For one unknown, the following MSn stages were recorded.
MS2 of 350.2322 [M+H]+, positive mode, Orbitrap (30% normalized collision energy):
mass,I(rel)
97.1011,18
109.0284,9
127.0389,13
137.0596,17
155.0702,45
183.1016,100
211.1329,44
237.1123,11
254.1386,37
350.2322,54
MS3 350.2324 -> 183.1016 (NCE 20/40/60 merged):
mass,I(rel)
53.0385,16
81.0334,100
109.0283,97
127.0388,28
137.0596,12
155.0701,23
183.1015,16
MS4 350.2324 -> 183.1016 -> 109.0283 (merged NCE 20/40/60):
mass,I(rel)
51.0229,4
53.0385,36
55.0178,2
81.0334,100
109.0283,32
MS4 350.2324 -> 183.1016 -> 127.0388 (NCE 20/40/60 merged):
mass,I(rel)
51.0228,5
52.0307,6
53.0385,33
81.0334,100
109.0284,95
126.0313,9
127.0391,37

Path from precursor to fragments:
C20H32NO4+ -(C10H17NO)-> C10H15O3+ -(C4H8)-> C6H7O3+
Formula: C20H31NO4
Smiles: CCOc1cc(C(=O)NC2CCCCC2C)cc(OCC)c1OCC
